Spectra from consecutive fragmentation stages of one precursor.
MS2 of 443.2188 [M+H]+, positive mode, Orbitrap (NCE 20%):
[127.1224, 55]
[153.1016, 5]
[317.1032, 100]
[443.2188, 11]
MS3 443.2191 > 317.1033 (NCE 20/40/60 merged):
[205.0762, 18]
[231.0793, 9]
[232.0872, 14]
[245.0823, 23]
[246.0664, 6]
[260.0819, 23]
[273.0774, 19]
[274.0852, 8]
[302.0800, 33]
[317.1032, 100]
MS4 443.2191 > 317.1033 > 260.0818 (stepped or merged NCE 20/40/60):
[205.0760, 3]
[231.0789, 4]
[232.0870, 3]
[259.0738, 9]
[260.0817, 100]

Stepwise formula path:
C25H27N6O2+ -(C7H14N2)-> C18H13N4O2+ -(C2H3NO)-> C16H10N3O+
FORMULA: C25H26N6O2
NAME: Theliatinib
SMILES: C#Cc1cccc(Nc2ncnc3cc(OC)c(NC(=O)N4CC5CCN(C)C5C4)cc23)c1
